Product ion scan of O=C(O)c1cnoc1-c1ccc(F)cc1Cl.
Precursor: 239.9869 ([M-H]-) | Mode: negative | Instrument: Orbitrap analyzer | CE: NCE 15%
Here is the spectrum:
# >30%
195.9962 [C9H4ClFNO-]
# 5-30%
204.0094 [C10H3FNO3-] 65.9981 [C3NO-]
# <5%
239.9862 [C10H4ClFNO3-] 160.0198 [C9H3FNO-] 153.9859
